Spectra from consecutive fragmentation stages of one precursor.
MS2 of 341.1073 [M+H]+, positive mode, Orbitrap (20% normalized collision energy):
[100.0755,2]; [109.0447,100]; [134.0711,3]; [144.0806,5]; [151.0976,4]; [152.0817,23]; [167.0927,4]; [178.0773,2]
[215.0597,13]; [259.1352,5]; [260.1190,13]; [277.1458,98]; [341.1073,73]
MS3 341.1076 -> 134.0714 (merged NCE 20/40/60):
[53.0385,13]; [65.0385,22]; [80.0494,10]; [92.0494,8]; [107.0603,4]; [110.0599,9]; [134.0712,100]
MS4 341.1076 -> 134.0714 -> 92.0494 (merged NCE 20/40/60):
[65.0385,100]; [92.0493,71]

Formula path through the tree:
C14H18FN4O3S+ -(C7H10FNO3S)-> C7H8N3+ -(CH2N2)-> C6H6N+
Determine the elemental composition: C14H17FN4O3S
Assigned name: 1-(2-fluorophenyl)-N-{[(2R,5S)-5-(1H-1,2,4-triazol-5-yl)oxolan-2-yl]methyl}methanesulfonamide
Proposed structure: O=S(=O)(Cc1ccccc1F)NCC1CCC(c2ncn[nH]2)O1
